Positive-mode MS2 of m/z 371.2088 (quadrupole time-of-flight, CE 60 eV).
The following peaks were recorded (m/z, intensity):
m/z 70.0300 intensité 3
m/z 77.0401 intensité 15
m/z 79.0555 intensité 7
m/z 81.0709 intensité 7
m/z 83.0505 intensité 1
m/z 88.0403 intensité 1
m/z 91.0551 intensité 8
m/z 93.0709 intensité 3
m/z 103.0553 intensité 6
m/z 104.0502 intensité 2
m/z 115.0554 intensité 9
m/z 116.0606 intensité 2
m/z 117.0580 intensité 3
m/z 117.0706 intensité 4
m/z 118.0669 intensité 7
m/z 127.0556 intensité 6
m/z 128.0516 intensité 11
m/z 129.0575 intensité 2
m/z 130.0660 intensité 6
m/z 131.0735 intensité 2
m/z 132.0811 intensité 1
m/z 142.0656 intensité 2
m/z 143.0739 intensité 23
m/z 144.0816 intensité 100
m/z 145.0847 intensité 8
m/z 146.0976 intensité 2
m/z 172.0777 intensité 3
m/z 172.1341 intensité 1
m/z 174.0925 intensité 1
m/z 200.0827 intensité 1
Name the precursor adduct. [M+H]+. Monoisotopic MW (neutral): 370.2005. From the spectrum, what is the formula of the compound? C20H26N4O3. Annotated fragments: 91.0551 C7H7+; 79.0555 C6H7+; 77.0401 C6H5+. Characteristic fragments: 77.0401 = phenyl. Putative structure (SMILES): Cc1c(CC(=O)N2CCOCC3(CCOCC3)C2)nnn1-c1ccccc1.
